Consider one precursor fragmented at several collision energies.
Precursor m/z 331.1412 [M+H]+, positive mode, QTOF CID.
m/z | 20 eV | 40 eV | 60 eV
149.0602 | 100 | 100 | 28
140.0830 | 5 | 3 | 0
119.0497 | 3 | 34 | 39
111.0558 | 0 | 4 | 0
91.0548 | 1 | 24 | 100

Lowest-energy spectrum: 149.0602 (C9H9O2+) on top. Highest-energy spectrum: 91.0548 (C7H7+) on top.
Formula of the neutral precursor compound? C16H18N4O4. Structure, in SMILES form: CC(NC(=O)NCc1nc(C2CC2)no1)c1ccc2c(c1)OCO2. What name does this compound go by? 1-[1-(1,3-dioxaindan-5-yl)ethyl]-3-[(3-cyclopropyl-1,2,4-oxadiazol-5-yl)methyl]urea.
